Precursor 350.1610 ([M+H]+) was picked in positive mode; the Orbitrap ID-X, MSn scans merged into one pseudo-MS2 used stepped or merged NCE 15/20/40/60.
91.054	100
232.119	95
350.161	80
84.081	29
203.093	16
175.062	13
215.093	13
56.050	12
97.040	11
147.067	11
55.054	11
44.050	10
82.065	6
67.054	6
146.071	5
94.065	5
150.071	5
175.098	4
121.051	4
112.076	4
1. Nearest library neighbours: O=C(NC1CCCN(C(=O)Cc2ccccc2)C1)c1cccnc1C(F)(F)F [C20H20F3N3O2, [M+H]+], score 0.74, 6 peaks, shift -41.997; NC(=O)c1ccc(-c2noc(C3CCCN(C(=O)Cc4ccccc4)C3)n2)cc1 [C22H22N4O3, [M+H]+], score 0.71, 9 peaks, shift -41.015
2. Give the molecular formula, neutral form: C19H19N5O2
3. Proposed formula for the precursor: C19H20N5O2+
4. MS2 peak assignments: 232.119 C11H14N5O+, 215.093 C11H11N4O+, 175.062 C8H7N4O+, 97.040 C4H5N2O+, 91.054 C7H7+, 84.081 C5H10N+, 56.050 C3H6N+, 55.054 C4H7+
5. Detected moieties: amide, benzene ring, piperidine
6. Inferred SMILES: O=C(Cc1ccccc1)N1CCCC(c2nc(-c3cnccn3)no2)C1
